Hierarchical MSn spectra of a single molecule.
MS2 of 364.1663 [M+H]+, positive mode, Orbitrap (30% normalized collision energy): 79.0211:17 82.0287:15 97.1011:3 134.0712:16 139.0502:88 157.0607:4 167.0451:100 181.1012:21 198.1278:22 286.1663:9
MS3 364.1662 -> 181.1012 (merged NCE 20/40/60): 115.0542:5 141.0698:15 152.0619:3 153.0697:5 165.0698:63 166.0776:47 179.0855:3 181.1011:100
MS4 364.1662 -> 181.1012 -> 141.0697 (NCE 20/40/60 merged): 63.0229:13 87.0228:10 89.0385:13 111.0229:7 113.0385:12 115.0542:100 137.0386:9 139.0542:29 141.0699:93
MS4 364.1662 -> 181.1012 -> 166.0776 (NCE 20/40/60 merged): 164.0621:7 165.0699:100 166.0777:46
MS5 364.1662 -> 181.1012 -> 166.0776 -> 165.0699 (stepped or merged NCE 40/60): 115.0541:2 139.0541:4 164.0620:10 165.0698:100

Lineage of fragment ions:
C21H22N3O3+ -(C7H9N3O3)-> C14H13+ -(C3H4)-> C11H9+
C21H22N3O3+ -(C7H9N3O3)-> C14H13+ -(CH3)-> C13H10+ -(H)-> C13H9+
Give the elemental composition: C21H21N3O3
What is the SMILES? Cn1c(=O)ccn(CC(=O)N2CCCC2c2cccc3ccccc23)c1=O
